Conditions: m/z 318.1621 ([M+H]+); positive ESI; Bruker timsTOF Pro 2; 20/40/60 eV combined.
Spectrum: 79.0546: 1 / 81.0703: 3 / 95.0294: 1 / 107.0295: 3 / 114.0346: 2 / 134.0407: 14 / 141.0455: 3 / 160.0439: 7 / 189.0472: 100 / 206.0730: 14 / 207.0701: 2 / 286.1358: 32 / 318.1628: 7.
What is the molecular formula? C17H20FN3O2. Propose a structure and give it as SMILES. C1CCC(NC(=O)c2ccn(-c3cccc(F)c3)n2)C(OC)C1. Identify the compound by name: 1-(3-fluorophenyl)-N-[(1R,2R)-2-methoxycyclohexyl]-1H-pyrazole-3-carboxamide.
